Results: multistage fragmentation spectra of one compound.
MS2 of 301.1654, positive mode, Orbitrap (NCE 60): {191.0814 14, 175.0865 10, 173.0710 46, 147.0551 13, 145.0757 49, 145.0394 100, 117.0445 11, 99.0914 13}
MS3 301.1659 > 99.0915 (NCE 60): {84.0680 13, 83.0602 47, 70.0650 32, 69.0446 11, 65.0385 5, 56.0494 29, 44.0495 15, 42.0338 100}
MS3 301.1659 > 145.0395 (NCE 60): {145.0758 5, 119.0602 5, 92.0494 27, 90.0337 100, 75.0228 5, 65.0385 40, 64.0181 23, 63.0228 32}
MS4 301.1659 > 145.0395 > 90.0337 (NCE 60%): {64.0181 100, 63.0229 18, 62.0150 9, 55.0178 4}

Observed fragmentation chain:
C16H21N4O2+ -(C11H10N2O2)-> C5H11N2+
C16H21N4O2+ -(C8H16N2O)-> C8H5N2O+ -(C2HNO)-> C6H4N+
ADDUCT: [M+H]+
FORMULA: C16H20N4O2
NAME: 1-ETHYL-3-(4-METHYLPIPERAZINE-1-CARBONYL)-1,2-DIHYDROQUINOXALIN-2-ONE
SMILES: CCn1c(=O)c(C(=O)N2CCN(C)CC2)nc2ccccc21
